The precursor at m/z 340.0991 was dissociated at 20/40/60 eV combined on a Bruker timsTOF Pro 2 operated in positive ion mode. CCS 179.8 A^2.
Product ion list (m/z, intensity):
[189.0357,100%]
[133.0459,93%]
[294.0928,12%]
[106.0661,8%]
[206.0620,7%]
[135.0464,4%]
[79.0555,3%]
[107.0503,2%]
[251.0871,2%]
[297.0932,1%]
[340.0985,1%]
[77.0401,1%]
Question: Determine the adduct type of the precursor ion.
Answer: [M+H]+
Question: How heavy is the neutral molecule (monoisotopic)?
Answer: 339.0907
Question: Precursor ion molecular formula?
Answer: C19H15FNO4+
Question: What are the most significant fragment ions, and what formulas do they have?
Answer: 294.0928 C18H13FNO2+; 206.0620 C11H9FNO2+; 189.0357 C11H6FO2+; 133.0459 C9H6F+
Question: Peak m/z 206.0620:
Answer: C11H9FNO2+
Question: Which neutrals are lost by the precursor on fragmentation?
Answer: CH2O2 (formic acid (or H2O + CO)) to 294.0928
Question: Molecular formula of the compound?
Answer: C19H14FNO4
Question: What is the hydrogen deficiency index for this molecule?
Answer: 13
Question: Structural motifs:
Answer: carboxylic acid, amide, benzene ring, furan, aryl fluoride
Question: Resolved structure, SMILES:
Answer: C(=O)(O)C(NC(=O)c1ccc(-c2ccc(F)cc2)o1)c1ccccc1
